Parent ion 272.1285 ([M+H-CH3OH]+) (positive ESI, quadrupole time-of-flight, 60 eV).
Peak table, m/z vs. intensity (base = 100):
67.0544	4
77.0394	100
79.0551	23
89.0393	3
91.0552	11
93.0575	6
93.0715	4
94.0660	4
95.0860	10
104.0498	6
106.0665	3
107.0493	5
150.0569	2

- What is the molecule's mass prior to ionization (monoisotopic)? 303.1471
- Which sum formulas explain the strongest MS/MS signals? 95.0860 C7H11+, 93.0575 C6H7N+, 91.0552 C7H7+, 79.0551 C6H7+, 77.0394 C6H5+
- Identify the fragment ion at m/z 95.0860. C7H11+
- Proposed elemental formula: C17H21NO4
- Predicted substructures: carboxylic acid, amide, methoxy, benzene ring
- Compound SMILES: COCc1cc(NC(=O)CC2=CCCCC2)cc(C(=O)O)c1
